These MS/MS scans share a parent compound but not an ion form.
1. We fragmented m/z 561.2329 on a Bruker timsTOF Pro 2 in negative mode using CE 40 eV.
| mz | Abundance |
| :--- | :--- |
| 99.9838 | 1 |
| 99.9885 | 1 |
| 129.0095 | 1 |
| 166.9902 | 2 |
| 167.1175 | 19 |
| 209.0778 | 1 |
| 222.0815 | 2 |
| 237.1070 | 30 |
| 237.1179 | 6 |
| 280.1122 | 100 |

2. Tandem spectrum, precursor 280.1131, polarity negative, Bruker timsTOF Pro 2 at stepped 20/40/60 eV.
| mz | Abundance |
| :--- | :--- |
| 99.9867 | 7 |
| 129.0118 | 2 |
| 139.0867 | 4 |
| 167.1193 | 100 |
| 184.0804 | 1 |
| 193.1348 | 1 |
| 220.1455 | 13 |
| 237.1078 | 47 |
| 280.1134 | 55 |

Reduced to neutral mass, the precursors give 281.1201 from 561.2329 as [2M-H]-, 281.1204 from 280.1131 as [M-H]-.
{"formula": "C13H19N3O2S", "fragments": "from the [2M-H]- precursor, 280.1122 C13H18N3O2S-, 167.1175 C9H15N2O-", "smiles": "O=C(NCc1csc(=O)[nH]1)C1CCN(C2CC2)CC1"}
